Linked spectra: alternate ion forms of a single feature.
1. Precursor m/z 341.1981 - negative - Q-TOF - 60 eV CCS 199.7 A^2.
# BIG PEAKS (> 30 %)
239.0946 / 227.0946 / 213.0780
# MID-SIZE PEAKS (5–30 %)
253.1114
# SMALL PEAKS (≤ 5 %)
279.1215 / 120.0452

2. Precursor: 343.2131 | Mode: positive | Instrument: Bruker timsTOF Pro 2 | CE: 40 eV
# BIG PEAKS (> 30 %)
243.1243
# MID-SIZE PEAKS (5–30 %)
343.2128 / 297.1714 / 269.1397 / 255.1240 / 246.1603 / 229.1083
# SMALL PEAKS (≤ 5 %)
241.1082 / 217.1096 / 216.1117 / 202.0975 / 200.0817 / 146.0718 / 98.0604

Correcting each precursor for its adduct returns 342.2054 from 341.1981 as [M-H]-, 342.2058 from 343.2131 as [M+H]+.
formula	C19H26N4O2
fragments	from the [M-H]- precursor, 253.1114 C14H13N4O-; 239.0946 C13H11N4O-; 227.0946 C12H11N4O-; 213.0780 C11H9N4O-
smiles	CCOCC1CCCN(c2ccc(-c3nc(C)c(C)c(=O)[nH]3)cn2)C1
name	2-{6-[3-(ethoxymethyl)piperidin-1-yl]pyridin-3-yl}-5,6-dimethyl-3,4-dihydropyrimidin-4-one
